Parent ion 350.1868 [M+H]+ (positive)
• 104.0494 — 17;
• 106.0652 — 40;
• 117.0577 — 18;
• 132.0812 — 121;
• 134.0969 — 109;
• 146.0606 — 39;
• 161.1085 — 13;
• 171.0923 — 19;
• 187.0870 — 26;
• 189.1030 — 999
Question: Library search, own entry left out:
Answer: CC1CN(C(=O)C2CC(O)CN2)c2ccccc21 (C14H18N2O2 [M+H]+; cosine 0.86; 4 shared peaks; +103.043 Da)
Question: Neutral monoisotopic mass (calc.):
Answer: 349.1790
Question: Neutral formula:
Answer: C21H23N3O2
Question: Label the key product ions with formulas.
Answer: 189.1030 C11H13N2O+; 146.0606 C9H8NO+; 134.0969 C9H12N+; 132.0812 C9H10N+; 106.0652 C7H8N+
Question: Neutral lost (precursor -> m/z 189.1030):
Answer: C10H11NO
Question: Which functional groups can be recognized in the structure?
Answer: amide; lactam; aniline nitrogen; benzene ring
Question: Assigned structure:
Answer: CN1CCc2ccc(NCC(=O)N3CCCc4ccccc43)cc2C1=O
Question: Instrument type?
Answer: Bruker timsTOF Pro 2
Question: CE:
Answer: 40 eV
Question: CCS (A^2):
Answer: 183.6
